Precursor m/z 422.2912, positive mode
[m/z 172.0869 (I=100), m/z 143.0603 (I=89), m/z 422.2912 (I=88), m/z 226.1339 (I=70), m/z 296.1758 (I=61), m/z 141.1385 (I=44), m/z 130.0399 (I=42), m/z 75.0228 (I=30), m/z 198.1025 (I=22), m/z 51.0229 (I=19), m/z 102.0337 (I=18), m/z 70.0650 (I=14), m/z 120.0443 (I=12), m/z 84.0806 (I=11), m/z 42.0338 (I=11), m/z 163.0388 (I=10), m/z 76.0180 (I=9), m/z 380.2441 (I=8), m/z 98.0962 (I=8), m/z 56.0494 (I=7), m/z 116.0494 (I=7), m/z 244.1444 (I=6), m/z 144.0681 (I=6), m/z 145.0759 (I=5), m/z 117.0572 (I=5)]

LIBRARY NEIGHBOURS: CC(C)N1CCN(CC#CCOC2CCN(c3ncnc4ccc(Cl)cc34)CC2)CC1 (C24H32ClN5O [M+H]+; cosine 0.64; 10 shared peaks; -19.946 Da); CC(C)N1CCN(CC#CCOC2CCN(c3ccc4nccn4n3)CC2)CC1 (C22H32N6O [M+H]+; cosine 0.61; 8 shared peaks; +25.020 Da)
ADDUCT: [M+H]+
NEUTRAL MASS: 421.2842
FORMULA: C25H35N5O
SMILES: Cc1nnc(N2CCC(OCC#CCN3CCN(C(C)C)CC3)CC2)c2ccccc12
INSTRUMENT: Orbitrap ID-X, MSn scans merged into one pseudo-MS2
COLLISION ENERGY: stepped or merged NCE 20/40/45/60
